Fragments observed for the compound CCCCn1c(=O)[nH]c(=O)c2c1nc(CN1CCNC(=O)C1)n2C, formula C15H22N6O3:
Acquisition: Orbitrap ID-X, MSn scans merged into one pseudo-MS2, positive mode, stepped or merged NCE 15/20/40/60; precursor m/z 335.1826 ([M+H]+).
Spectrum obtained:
#1 mass=54.0338;height=20 "C3H4N+"
#2 mass=55.0290;height=15 "C2H3N2+"
#3 mass=122.0711;height=9
#4 mass=136.0504;height=52
#5 mass=162.0297;height=16 "C7H4N3O2+"
#6 mass=179.0564;height=31 "C7H7N4O2+"
#7 mass=180.0403;height=29
#8 mass=235.1191;height=100 "C11H15N4O2+"
